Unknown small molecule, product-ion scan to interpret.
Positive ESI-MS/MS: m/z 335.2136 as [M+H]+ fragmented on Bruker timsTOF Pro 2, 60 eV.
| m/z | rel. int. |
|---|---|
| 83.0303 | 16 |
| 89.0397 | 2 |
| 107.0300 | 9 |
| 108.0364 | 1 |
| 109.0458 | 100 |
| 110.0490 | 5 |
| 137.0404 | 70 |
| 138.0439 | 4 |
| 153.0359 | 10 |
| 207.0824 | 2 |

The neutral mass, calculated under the [M+H]+ assumption, is 335.2136 - 1.0073 = 334.2063 Da.
Mass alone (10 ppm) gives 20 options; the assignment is C19H27FN2O2, error +2.0 ppm, RDBE 7.
Fragments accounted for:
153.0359 C8H6FO2+, loss of C11H22N2
137.0404 C8H6FO+, loss of C11H22N2O
109.0458 C7H6F+, loss of C12H22N2O2; fluorobenzyl
107.0300 C7H4F+, loss of C12H24N2O2
Identity: [(1-{3-[(cyclopropylmethoxy)methyl]-4-fluorobenzoyl}piperidin-3-yl)methyl](methyl)amine, C19H27FN2O2, structure CNCC1CCCN(C(=O)c2ccc(F)c(COCC3CC3)c2)C1.
